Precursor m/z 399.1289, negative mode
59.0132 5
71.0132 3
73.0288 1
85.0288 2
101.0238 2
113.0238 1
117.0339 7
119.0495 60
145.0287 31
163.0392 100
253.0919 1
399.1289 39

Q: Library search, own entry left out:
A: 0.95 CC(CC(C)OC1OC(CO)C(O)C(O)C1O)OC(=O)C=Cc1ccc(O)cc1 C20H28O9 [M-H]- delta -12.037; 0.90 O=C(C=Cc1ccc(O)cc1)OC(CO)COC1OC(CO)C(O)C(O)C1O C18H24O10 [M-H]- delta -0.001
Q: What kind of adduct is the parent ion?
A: [M-H]-
Q: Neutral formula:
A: C18H24O10
Q: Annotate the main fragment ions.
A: 163.0392 C9H7O3-; 145.0287 C9H5O2-; 119.0495 C8H7O-; 117.0339 C8H5O-; 59.0132 C2H3O2-
Q: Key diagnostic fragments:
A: 163.0392 = coumarate, 59.0132 = acetate or sugar cross-ring ion
Q: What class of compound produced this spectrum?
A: Lipids and lipid-like molecules / Glycerolipids
Q: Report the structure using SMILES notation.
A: O=C(C=Cc1ccc(O)cc1)OCC(O)COC1OC(CO)C(O)C(O)C1O
Q: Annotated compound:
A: Regaloside A
Q: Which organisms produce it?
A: Lilium brownii, Lilium auratum and others
Q: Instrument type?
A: Orbitrap ID-X
Q: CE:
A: merged NCE 20/30/60
